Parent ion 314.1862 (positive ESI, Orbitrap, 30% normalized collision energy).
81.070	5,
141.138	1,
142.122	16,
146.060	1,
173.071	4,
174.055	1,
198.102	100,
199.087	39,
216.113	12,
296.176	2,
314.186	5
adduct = [M+H]+
formula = C18H23N3O2
fragments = 216.113 C12H14N3O+, 199.087 C12H11N2O+, 198.102 C12H12N3+, 173.071 C10H9N2O+, 142.122 C8H16NO+, 81.070 C6H9+
smiles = C(C)(C)CCC(=O)NCCNC(=O)c1ccc2ccccc2n1
name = N-{2-[(4-methylpentanoyl)amino]ethyl}-2-quinolinecarboxamide
